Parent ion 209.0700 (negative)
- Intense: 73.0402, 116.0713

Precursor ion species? [M+Cl]-
MolecularFormula: C7H14N2O3
Compound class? Amino acids, peptides, and analogues
Identify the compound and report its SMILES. CC(C)C(NC(=O)CN)C(=O)O
Identify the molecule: Glycyl-L-valine
MS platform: Orbitrap ID-X
Collision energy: NCE 60
